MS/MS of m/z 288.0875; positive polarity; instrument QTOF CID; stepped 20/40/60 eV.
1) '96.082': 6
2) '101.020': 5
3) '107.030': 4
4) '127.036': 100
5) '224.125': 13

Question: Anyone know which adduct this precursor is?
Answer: [M+H]+
Question: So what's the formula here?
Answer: C13H15F2NO2S
Question: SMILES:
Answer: O=S(=O)(Cc1c(F)cccc1F)N1CC2CCC1C2
